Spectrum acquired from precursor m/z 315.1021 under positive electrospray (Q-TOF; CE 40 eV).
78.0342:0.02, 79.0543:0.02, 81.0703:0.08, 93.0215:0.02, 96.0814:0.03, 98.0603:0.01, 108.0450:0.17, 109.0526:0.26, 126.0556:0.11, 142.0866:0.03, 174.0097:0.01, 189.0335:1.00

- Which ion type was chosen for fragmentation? [M+H]+
- What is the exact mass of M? 314.0936
- So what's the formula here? C13H18N2O5S
- Functional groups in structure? carboxylic acid, methoxy, sulfonamide, pyridine
- Name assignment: 3-(5-methoxypyridine-3-sulfonamido)cyclohexane-1-carboxylic acid
- Structural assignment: COc1cncc(S(=O)(=O)NC2CCCC(C(=O)O)C2)c1
